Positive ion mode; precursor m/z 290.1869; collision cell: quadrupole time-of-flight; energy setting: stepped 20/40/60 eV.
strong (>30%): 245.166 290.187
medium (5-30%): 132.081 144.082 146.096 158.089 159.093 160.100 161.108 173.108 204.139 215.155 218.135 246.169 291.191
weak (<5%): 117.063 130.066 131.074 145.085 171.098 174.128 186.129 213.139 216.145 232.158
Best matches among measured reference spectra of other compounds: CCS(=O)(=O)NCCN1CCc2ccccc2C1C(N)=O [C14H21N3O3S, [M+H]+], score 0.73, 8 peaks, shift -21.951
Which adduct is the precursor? [M+H]+
Which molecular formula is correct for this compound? C16H23N3O2
Elemental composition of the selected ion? C16H24N3O2+
What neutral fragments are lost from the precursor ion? CH3NO (formamide (or NH3 + CO)) to 245.166
Annotated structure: CC1(CNc2ccc3c(c2)CN(CC(N)=O)CC3)COC1
